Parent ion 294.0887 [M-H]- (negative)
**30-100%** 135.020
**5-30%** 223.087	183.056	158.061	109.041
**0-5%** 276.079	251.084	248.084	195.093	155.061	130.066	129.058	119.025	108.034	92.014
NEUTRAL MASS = 295.0957
FORMULA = C16H13N3O3
SMILES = Cc1nc(-c2ccco2)ccc1C(=O)Nc1ncccc1O
INSTRUMENT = Bruker timsTOF Pro 2
COLLISION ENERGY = 40 eV
CCS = 169.8
